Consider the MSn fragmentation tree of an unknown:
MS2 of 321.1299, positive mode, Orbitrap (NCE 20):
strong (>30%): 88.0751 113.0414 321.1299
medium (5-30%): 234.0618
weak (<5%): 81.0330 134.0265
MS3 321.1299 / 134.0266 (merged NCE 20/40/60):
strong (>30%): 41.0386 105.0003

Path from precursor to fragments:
C13H25N2O3S2+, minus C9H17NOS gives C4H8NO2S+
{"adduct": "[M+H]+", "formula": "C13H24N2O3S2", "smiles": "O=S(=O)(NCC1(N2CCOCC2)CCSCC1)C1CC1"}
